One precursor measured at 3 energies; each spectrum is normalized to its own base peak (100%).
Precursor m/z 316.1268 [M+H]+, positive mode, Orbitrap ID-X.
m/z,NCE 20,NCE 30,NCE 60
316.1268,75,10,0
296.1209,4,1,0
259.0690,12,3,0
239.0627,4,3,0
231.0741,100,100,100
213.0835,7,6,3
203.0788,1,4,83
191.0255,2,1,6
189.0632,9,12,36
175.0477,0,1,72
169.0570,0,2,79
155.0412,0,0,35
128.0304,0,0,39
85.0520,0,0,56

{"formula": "C14H16F3N3O2", "name": "N-cyclopropyl-4-[3-(trifluoromethyl)pyridin-2-yl]morpholine-2-carboxamide", "smiles": "O=C(NC1CC1)C1CN(c2ncccc2C(F)(F)F)CCO1"}
